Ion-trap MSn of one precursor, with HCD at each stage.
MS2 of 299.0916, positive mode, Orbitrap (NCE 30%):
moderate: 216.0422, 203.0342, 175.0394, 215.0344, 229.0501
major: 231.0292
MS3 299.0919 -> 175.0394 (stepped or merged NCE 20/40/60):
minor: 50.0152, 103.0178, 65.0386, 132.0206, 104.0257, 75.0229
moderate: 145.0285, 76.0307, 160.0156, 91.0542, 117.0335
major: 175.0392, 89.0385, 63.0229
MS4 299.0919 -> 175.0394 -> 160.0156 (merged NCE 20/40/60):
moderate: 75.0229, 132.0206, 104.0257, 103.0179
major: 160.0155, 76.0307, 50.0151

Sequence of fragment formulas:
C17H15O5+ -(C7H8O2)-> C10H7O3+ -(CH3)-> C9H4O3+
Ion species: [M+H-H2O]+. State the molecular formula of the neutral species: C17H16O6. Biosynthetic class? Shikimates and Phenylpropanoids; Coumarins; Furocoumarins. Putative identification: Apaensin. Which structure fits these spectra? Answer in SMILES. C=C(C)C(O)COc1c2ccoc2c(OC)c2oc(=O)ccc12.
